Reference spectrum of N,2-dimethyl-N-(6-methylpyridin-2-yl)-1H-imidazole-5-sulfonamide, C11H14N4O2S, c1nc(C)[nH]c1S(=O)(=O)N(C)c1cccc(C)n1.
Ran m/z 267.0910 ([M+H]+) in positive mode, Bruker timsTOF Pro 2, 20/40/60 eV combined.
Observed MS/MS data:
Large [>30%]: m/z 93.0578 [C6H7N+],94.0656 [C6H8N+],121.0768 [C7H9N2+],122.0842 [C7H10N2+],267.0917 [C11H15N4O2S+]
Medium [5-30%]: m/z 92.0502 [C6H6N+],123.0918 [C7H11N2+],203.1300
CCS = 153.8
